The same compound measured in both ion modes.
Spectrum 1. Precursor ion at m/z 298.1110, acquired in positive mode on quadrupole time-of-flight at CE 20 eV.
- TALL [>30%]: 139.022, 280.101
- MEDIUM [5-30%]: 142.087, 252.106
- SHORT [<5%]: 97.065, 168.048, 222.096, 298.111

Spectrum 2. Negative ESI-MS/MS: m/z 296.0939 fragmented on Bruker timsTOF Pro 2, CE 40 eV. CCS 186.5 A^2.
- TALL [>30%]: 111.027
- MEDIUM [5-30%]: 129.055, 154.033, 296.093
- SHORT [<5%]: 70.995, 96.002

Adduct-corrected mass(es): 297.1037 from 298.1110 as [M+H]+; 297.1012 from 296.0939 as [M-H]-.
Deduce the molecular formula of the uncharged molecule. C14H19NO4S
Assigned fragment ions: from the [M-H]- precursor, 154.033 C7H8NOS-; 129.055 C6H9O3-; 111.027 C6H7S-
What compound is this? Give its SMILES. Cc1cc(C(=O)NCC2(C(=O)O)CCOCC2)sc1C
